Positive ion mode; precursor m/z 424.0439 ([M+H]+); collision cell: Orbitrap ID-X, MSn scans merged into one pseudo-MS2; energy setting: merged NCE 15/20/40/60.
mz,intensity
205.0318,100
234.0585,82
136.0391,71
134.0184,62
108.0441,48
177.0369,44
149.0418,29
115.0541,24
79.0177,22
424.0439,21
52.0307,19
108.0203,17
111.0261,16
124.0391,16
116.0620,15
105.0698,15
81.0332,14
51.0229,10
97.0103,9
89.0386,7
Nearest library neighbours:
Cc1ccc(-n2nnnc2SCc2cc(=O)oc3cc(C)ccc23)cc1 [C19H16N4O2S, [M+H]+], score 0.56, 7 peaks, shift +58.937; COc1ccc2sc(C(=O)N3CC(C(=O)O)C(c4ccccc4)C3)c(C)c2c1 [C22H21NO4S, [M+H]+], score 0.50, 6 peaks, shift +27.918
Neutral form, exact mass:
423.0366
Anyone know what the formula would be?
C19H18ClNO4S2
Which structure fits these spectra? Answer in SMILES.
O=C(NCCc1cccs1)c1ccc(CS(=O)(=O)Cc2ccccc2Cl)o1
